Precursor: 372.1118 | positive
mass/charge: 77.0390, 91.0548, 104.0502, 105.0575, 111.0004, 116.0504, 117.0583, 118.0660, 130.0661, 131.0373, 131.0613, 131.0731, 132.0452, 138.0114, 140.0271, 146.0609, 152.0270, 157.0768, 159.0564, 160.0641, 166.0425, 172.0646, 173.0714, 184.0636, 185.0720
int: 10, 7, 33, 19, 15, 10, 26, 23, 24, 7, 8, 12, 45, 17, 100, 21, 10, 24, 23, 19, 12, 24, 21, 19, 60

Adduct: [M+H]+
Formula: C19H18ClN3O3
Fragments: 157.0768 C10H9N2+, 140.0271 C7H7ClN+, 132.0452 C8H6NO+, 117.0583 C8H7N+, 104.0502 C7H6N+
Rdbe: 12
Smiles: COCc1nc2cc(NC3CCN(c4cccc(Cl)c4)C3=O)ccc2o1
Instrument: Bruker timsTOF Pro 2
Collision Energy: 60 eV
Ccs: 196.4
